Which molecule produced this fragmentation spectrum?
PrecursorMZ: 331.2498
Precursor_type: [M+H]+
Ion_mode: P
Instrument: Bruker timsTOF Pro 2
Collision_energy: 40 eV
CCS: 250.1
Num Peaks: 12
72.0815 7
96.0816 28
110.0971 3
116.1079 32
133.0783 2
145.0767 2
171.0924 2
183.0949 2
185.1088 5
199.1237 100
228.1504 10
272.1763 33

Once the [M+H]+ adduct is accounted for, M = 331.2498 - 1.0073 = 330.2425 Da.
Candidates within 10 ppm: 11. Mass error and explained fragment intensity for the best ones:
C19H30N4O +1.7 ppm, 98%
C9H28F2N10O +2.9 ppm, 67%
C17H35N2O2P -3.3 ppm, 52%
C18H35ClN2O -3.8 ppm, 36%
C12H27FN10 +6.4 ppm, 80%
Annotation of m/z 116.1079 as C6H14NO+ requires C19H30N4O; C12H27FN10 cannot supply it.
On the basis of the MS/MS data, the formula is C19H30N4O (+1.7 ppm; 7 rings and double bonds).
Sub-formulas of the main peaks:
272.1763 C16H22N3O+, loss of C3H9N
228.1504 C14H18N3+, loss of C5H13NO
199.1237 C13H15N2+, loss of C6H16N2O
116.1079 C6H14NO+, loss of C13H17N3
96.0816 C6H10N+, loss of C13H21N3O
Pieces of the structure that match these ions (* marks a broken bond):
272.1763 *CC(O)CN1CCC(Cc2nc3ccccc3[nH]2)CC1
228.1504 *CN1CCC(Cc2nc3ccccc3[nH]2)CC1
199.1237 *CCC(CC*)Cc1nc2ccccc2[nH]1
116.1079 *CC(O)CN(C)CC
Hence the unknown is C1CC(Cc2nc3ccccc3[nH]2)CCN1CC(O)CN(C)CC, corresponding to C19H30N4O.
